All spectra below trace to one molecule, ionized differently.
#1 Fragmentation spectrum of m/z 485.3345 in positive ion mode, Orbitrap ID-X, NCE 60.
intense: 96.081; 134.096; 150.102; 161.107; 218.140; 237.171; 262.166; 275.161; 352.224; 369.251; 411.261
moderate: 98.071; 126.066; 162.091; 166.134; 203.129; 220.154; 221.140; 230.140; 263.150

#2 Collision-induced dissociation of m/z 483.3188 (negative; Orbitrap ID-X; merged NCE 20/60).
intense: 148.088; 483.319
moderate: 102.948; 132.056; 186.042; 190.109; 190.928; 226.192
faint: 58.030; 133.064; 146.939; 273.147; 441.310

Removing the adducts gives 484.3272 from 485.3345 as [M+H]+, 484.3261 from 483.3188 as [M-H]-.
FORMULA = C25H40N8O2
FRAGMENTS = from the [M+H]+ precursor, 369.251 C19H29N8+; 352.224 C19H26N7+; 237.171 C12H21N4O+; 161.107 C10H13N2+; 150.102 C8H12N3+
SMILES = CC(C)(C)c1cc2ncnc(NC3CCN(C4CCC(NC(C)(C)C)CC4NC(C)=O)C3=O)n2n1
